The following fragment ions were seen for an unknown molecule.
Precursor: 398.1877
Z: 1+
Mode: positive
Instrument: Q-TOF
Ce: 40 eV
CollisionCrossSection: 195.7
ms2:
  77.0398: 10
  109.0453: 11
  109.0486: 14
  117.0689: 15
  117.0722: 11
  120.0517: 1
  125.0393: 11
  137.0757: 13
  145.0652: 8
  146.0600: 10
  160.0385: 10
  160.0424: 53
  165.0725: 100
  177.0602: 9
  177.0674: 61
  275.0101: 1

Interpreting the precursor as [M+H]+ gives M = 398.1877 - 1.0073, i.e. 397.1804 Da.
Mass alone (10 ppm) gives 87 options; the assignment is C22H24FN3O3, error +0.6 ppm, RDBE 12.
Diagnostic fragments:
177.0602 C10H8FNO+, loss of C12H17N2O2
165.0725 C10H10FO+, loss of C12H15N3O2
160.0385 C9H6NO2+, loss of C13H19FN2O
146.0600 C9H8NO+, loss of C13H17FN2O2
145.0652 C10H9O+, loss of C12H16FN3O2
137.0757 C9H10F+, loss of C13H15N3O3
125.0393 C7H6FO+, loss of C15H19N3O2
117.0689 C9H9+, loss of C13H16FN3O3
109.0453 C7H6F+, loss of C15H19N3O3; fluorobenzyl
The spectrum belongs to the C22H24FN3O3 compound O=C(NCc1cccc(C(=O)NC2CC2)c1)NC1CCCOc2c(F)cccc21.
A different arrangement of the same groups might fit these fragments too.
